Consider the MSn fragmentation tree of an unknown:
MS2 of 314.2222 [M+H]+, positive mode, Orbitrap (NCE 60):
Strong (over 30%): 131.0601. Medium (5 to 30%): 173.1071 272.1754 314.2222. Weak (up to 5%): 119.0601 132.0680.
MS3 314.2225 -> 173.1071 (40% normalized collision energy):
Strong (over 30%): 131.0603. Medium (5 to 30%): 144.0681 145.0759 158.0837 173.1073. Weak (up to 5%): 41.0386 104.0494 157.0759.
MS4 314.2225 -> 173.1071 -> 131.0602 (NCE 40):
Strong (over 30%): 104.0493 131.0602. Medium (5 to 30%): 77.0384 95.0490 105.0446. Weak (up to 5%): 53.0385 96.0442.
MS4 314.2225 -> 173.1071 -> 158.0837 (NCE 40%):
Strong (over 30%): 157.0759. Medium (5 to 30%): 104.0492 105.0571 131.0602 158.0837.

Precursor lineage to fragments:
C19H28N3O+ -(C8H15NO)-> C11H13N2+ -(C3H6)-> C8H7N2+
C19H28N3O+ -(C8H15NO)-> C11H13N2+ -(CH3)-> C10H10N2+
Formula	C19H27N3O
Smiles	CCCn1cnc2cc(CNC(=O)CCC3CCCC3)ccc21
Name	3-CYCLOPENTYL-N-[(1-PROPYL-1H-1,3-BENZODIAZOL-5-YL)METHYL]PROPANAMIDE
